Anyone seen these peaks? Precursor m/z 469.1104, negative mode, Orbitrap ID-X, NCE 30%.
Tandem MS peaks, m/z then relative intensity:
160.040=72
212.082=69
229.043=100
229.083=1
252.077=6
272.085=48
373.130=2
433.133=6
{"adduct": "[M+Cl]-", "candidate_formulas": "C23H22N4O3S (-0.6 ppm), C12H22ClF3N8O4 (+1.2 ppm), C23H20ClFN6 (-2.8 ppm), C21H27N2O4PS (-4.4 ppm), C23H19FN4O4 (+4.5 ppm); 113 CHNOPSFCl formulas within 5 ppm", "formula": "C23H22N4O3S", "fragments": "433.133 C23H21N4O3S-, 160.040 C9H6NO2-", "smiles": "O=C(CNC(=O)c1ccccc1)NCCSc1ccc(C(=O)Nc2ccccc2)cn1", "name": "N-PHENYL-6-({2-[2-(PHENYLFORMAMIDO)ACETAMIDO]ETHYL}SULFANYL)PYRIDINE-3-CARBOXAMIDE"}
